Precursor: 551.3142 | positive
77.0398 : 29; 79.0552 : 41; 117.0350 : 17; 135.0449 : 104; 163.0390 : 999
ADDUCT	[2M+H]+
FORMULA	C16H21NO3
SMILES	CC(C)CC1(NC(=O)c2cccc(CC(=O)O)c2)CC1
INSTRUMENT	Bruker timsTOF Pro 2
COLLISION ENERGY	60 eV
CCS	231.9
